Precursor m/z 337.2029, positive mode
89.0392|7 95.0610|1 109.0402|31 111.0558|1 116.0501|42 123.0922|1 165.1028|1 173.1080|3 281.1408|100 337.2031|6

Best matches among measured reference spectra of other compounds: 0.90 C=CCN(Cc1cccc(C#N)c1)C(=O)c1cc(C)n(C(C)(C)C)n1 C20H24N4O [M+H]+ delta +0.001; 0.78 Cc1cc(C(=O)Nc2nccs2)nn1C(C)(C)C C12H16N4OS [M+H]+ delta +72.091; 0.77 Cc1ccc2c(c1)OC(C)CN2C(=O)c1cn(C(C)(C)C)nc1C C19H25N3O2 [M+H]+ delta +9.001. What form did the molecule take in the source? [M+H]+. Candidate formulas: C20H24N4O (+1.8 ppm), C16H29FO6 (+2.4 ppm), C10H22F2N10O (+3.0 ppm), C20H32S2 (+3.2 ppm); 26 CHNOPSFCl formulas within 10 ppm. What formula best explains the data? C20H24N4O. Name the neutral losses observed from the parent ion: C4H8 (butene) to 281.1408. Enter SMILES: C=CCN(Cc1cccc(C#N)c1)C(=O)c1cn(C(C)(C)C)nc1C. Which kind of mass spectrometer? Bruker timsTOF Pro 2. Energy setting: 20/40/60 eV combined. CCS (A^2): 187.5.
